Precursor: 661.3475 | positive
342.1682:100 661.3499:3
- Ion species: [2M+Na]+
- Composition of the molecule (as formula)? C18H25NO4
- Assign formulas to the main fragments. 342.1682 C18H25NNaO4+
- MS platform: Bruker timsTOF Pro 2
- Which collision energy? 20/40/60 eV combined
- Collision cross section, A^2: 273.1
